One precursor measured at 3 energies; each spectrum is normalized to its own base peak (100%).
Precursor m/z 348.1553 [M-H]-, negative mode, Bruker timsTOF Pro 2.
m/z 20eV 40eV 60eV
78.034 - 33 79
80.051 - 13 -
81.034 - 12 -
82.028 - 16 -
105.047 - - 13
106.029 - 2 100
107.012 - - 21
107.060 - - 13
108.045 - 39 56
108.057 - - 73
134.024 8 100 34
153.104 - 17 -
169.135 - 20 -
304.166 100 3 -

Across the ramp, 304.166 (C16H22N3O3-) is the base peak at the low end and 106.029 (C6H4NO-) at the high end.
{"fragments": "304.166 C16H22N3O3-; 169.135 C9H17N2O-; 153.104 C8H13N2O-; 134.024 C7H4NO2-; 108.045 C6H6NO-; 106.029 C6H4NO-; 105.047 C6H5N2-; 81.034 C5H5O-", "formula": "C17H23N3O5", "smiles": "CCCN1CCN(C(=O)c2cccn(CC(=O)O)c2=O)C(C)(C)C1=O", "name": "2-[3-(2,2-dimethyl-3-oxo-4-propylpiperazine-1-carbonyl)-2-oxo-1,2-dihydropyridin-1-yl]acetic acid"}
